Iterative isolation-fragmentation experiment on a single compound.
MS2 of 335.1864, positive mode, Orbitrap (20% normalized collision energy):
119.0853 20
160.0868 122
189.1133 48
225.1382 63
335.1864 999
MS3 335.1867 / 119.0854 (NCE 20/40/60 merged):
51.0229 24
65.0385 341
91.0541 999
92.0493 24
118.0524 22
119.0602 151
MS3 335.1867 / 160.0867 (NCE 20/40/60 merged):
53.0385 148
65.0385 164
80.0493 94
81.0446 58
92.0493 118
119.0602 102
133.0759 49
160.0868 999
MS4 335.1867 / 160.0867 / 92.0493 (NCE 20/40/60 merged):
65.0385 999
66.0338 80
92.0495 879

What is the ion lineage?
C20H23N4O+, minus C11H12N4O gives C9H11+
C20H23N4O+, minus C11H13NO gives C9H10N3+, minus C3H4N2 gives C6H6N+
Adduct	[M+H]+
Formula	C20H22N4O
Smiles	N1(C(=O)C(CC)c2ccccc2)CCc2c(cnc3cc(C)nn23)C1
